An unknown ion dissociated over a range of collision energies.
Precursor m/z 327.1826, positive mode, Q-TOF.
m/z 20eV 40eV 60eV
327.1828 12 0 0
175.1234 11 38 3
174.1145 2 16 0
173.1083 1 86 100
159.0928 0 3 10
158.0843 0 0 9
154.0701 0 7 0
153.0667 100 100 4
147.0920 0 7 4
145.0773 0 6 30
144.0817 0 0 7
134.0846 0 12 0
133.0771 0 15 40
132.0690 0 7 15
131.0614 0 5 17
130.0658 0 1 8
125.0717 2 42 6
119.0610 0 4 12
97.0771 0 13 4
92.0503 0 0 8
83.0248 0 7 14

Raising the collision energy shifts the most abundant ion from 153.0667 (C7H9N2O2+) to 173.1083 (C11H13N2+).
adduct: [M+H]+
formula: C18H22N4O2
smiles: Cc1noc(CCCC(=O)N2CCN(C3CC3)c3ccccc32)n1
